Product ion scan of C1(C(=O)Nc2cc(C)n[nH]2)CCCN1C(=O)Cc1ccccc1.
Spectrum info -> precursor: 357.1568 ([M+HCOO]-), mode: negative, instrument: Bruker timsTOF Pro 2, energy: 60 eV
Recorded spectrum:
- 30-100%: 134.035 168.101
- 5-30%: 93.046 96.055 134.042 169.109
- 0-5%: 78.035 178.121 193.112
